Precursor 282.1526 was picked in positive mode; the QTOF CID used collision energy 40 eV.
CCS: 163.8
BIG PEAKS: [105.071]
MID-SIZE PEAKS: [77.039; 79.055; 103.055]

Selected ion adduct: [M+H]+. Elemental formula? C15H23NO2S. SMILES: C(C)(C(=O)NC(C)(C)C)S(=O)Cc1cccc(C)c1.
